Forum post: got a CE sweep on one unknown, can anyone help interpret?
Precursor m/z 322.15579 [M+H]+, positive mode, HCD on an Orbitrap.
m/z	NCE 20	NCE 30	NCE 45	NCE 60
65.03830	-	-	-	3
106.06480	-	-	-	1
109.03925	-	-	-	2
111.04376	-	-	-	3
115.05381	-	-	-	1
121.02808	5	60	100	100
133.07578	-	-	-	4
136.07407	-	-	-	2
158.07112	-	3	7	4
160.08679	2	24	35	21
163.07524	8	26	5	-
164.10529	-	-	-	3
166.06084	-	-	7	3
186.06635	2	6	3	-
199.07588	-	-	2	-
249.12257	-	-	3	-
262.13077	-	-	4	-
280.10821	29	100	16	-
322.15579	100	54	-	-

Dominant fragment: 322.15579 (C19H20N3O2+) at low energy, 121.02808 (C7H5O2+) at high energy.
Q: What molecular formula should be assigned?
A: C19H19N3O2
Q: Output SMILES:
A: c1cc(-c2cccc(NC(=O)c3ccc(OC(C)C)cc3)c2)[nH]n1
